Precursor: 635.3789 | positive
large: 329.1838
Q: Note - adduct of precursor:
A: [2M+Na]+
Q: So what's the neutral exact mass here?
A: 306.1943
Q: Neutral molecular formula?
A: C17H26N2O3
Q: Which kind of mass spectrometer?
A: Bruker timsTOF Pro 2
Q: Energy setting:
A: 60 eV
Q: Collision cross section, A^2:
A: 254.2
